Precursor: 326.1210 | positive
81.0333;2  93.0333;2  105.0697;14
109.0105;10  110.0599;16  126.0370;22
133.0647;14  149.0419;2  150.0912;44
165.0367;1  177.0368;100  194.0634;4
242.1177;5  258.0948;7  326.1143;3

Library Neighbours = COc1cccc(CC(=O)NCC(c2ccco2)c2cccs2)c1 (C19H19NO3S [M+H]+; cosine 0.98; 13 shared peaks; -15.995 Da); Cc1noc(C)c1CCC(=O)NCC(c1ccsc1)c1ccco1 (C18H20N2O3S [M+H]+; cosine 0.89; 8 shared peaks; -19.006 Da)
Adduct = [M+H]+
Formula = C19H19NO2S
Fragments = 177.0368 C10H9OS+; 150.0912 C9H12NO+; 126.0370 C6H8NS+
Smiles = O=C(CCc1ccccc1)NCC(c1ccco1)c1cccs1
Name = N-[2-(furan-2-yl)-2-(thiophen-2-yl)ethyl]-3-phenylpropanamide
Instrument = Orbitrap ID-X
Collision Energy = NCE 20
